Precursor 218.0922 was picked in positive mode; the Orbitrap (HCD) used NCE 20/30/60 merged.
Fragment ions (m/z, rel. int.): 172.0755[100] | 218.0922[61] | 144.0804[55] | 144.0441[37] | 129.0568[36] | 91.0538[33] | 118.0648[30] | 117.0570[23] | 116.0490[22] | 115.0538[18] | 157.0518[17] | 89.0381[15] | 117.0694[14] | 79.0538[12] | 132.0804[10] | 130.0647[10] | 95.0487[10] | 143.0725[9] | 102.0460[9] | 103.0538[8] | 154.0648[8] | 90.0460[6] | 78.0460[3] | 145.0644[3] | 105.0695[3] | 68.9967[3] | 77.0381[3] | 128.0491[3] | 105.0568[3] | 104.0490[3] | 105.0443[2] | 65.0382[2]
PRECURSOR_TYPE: [M+H]+. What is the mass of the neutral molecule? 217.0851. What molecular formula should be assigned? C11H11N3O2. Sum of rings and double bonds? 8. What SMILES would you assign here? CCc1ccc(-n2cc(C(=O)O)nn2)cc1. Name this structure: 1-(4-ethylphenyl)-1H-1,2,3-triazole-4-carboxylic acid.
